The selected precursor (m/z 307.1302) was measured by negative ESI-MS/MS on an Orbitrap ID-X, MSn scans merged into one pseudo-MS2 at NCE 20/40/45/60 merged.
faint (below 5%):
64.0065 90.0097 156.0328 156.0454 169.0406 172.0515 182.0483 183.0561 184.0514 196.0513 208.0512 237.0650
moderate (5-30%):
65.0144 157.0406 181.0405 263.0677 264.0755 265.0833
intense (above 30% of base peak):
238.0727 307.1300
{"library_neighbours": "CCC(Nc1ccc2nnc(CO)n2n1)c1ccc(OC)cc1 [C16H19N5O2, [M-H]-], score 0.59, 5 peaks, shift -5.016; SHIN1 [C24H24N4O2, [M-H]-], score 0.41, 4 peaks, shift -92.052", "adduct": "[M-H]-", "formula": "C16H16N6O", "fragments": "265.0833 C13H9N6O-; 264.0755 C13H8N6O-; 263.0677 C13H7N6O-", "class": "Organoheterocyclic compounds > Indoles and derivatives > Hydroxyindoles", "groups": "phenol, benzene ring, indole, pyrazole, pyrimidine", "smiles": "CC(C)n1nc(-c2cc3cc(O)ccc3[nH]2)c2c(N)ncnc21"}
